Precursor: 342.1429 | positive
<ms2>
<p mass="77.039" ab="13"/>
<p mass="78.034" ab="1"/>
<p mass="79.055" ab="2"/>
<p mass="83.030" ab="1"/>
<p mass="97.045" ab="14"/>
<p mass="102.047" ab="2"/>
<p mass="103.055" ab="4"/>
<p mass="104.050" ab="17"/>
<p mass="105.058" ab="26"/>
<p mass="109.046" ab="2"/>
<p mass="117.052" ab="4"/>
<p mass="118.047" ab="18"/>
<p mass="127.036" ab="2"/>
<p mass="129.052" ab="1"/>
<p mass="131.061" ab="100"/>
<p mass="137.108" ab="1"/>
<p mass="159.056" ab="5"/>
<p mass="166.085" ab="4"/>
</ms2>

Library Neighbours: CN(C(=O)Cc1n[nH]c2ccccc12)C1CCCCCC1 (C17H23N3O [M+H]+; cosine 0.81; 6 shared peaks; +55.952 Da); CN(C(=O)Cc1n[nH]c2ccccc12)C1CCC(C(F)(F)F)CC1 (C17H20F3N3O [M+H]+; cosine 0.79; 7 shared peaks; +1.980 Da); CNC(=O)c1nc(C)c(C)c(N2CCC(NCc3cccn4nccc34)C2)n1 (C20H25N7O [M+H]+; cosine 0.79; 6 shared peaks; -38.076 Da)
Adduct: [M+H]+
Neutral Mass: 341.1351
Candidate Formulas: C16H18F3N3O2 (+1.5 ppm), C13H19F4N3O3 (-1.8 ppm), C8H19F4N5O5 (+9.9 ppm); 57 CHNOPSFCl formulas within 10 ppm
Formula: C16H18F3N3O2
Precursor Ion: C16H19F3N3O2+
Fragments: 166.085 C7H11F3N+, 159.056 C9H7N2O+, 131.061 C8H7N2+, 117.052 C6H7F2+, 103.055 C5H8FO+
Smiles: N1(C(=O)Cc2ccc3[nH]ncc3c2)CCC(CO)(C(F)(F)F)CC1
Instrument: Bruker timsTOF Pro 2
Collision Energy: 60 eV
Ccs: 187.5
